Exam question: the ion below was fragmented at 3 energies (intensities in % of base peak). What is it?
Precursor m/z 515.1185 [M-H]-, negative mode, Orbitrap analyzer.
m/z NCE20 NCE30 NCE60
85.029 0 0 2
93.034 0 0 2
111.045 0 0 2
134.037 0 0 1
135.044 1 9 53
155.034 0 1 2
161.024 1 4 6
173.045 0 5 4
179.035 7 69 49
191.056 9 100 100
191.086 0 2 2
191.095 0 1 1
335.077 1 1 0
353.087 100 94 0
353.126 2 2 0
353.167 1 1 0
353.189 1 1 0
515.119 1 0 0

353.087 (C16H17O9-) is most intense at low collision energy but is overtaken by 191.056 (C7H11O6-) at high collision energy.
fragments: 353.087 C16H17O9-; 191.056 C7H11O6-; 179.035 C9H7O4-; 135.044 C8H7O2-
formula: C25H24O12
smiles: O=C(C=Cc1ccc(O)c(O)c1)OC1CC(O)(C(=O)O)CC(OC(=O)C=Cc2ccc(O)c(O)c2)C1O
name: Dicaffeoylquinic acid
reported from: Ipomoea batatas, Solidago canadensis, among others
